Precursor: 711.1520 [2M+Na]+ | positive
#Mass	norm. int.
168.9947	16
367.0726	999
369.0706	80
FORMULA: C17H16N2O4S
NAME: methyl 5-[(3S)-3-carbamoyl-1,2,3,4-tetrahydroisoquinoline-2-carbonyl]thiophene-2-carboxylate
SMILES: COC(=O)c1ccc(C(=O)N2Cc3ccccc3CC2C(N)=O)s1
INSTRUMENT: Bruker timsTOF Pro 2
COLLISION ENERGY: 60 eV
CCS: 252.4
